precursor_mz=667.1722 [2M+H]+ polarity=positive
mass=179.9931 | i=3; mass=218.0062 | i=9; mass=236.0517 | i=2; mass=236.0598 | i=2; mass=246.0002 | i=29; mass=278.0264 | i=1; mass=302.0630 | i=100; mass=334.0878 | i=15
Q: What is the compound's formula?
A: C12H19N3O4S2
Q: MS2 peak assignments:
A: 334.0878 C12H20N3O4S2+, 302.0630 C11H16N3O3S2+, 246.0002 C7H8N3O3S2+
Q: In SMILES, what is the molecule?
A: COC1CC1C(=O)Nc1ncc(S(=O)(=O)NC(C)(C)C)s1
Q: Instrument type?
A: Bruker timsTOF Pro 2
Q: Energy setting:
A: 40 eV
Q: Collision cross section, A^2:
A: 260.1
